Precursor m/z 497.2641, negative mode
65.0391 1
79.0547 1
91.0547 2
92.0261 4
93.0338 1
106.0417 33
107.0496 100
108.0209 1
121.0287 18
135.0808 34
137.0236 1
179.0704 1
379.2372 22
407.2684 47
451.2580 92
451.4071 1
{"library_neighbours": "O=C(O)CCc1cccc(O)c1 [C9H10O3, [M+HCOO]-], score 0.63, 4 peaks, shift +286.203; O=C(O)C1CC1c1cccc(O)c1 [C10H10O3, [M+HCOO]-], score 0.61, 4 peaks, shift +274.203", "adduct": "[M+HCOO]-", "candidate_formulas": "C27H39ClF2O (+0.3 ppm), C23H40F3O3P (-1.8 ppm), C27H36N2O4 (-3.6 ppm); 42 CHNOPSFCl formulas within 5 ppm", "formula": "C27H36N2O4", "class": "Phenylpiperidines", "np_class": "Terpenoids > Diterpenoids", "name": "Repaglinide", "smiles": "CCOc1cc(CC(=O)NC(CC(C)C)c2ccccc2N2CCCCC2)ccc1C(=O)O", "instrument": "Orbitrap ID-X", "collision_energy": "merged NCE 15/20/60"}
